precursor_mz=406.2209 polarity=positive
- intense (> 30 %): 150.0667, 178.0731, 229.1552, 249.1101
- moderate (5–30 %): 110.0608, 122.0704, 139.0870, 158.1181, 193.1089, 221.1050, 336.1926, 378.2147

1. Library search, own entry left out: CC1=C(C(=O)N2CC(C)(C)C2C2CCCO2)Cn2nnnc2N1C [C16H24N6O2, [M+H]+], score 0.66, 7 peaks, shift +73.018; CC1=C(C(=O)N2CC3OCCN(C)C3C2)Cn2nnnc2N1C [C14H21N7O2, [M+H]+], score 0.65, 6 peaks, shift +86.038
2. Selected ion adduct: [M+H]+
3. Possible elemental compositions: C26H31NOS (+2.4 ppm), C18H27N7O4 (+2.9 ppm), C18H30ClF2N5O (+7.2 ppm), C20H36FNO2S2 (-8.7 ppm); 68 CHNOPSFCl formulas within 10 ppm
4. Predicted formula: C18H27N7O4
5. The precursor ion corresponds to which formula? C18H28N7O4+
6. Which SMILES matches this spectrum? C(=O)(OCC)C1CCN(C(=O)CN(C)C(=O)C2=C(C)N(C)c3nnnn3C2)CC1
7. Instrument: Bruker timsTOF Pro 2
8. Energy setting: 20/40/60 eV combined
9. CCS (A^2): 186.6
